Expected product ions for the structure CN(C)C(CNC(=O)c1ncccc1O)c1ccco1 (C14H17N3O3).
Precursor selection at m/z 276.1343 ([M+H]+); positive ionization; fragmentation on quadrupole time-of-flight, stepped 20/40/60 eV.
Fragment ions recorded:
{231.0766, 1000} C12H11N2O3+
{214.0587, 49}
{213.0665, 124} C12H9N2O2+
{185.0709, 40} C11H9N2O+
{122.0238, 200} C6H4NO2+
{110.0603, 491} C6H8NO+
{94.0289, 615} C5H4NO+
{83.0489, 34} C5H7O+
{82.0653, 124} C5H8N+
{81.0337, 51} C5H5O+
{80.0494, 30} C5H6N+
{67.0547, 22} C5H7+
{67.0419, 26} C4H5N+
{66.0340, 41} C4H4N+
Ion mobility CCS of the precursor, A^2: 161.2
